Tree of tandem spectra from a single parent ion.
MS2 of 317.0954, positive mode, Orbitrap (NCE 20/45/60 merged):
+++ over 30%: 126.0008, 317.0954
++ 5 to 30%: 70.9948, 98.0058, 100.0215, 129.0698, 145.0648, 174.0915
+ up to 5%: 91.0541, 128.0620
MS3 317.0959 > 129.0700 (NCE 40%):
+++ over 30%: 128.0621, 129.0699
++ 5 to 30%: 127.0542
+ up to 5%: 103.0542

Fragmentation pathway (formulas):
C16H17N2O3S+ -(C6H8N2O3S)-> C10H9+
Question: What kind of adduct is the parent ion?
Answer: [M+H]+
Question: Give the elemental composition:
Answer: C16H16N2O3S
Question: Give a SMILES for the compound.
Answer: Cc1ncsc1C(=O)N1CC(C(=O)O)C(c2ccccc2)C1
